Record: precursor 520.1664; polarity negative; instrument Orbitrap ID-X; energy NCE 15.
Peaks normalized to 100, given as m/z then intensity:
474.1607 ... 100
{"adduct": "[M+HCOO]-", "formula": "C25H25N5O3S", "fragments": "474.1607 C25H24N5O3S-", "smiles": "NS(=O)(=O)c1cccc(CNC(=O)NCc2cn(Cc3ccccc3)nc2-c2ccccc2)c1"}
